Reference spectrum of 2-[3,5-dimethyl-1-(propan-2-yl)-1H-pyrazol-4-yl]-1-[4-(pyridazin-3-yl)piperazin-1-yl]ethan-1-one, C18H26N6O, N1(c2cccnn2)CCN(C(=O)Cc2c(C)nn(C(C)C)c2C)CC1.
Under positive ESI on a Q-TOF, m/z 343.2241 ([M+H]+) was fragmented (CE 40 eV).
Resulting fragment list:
big peaks [over 30%] | 109.0766 / 151.1238 / 165.1142
mid-size peaks [5 to 30%] | 122.0723 / 148.0870
small peaks [up to 5%] | 179.1194 / 180.1137 / 301.1777
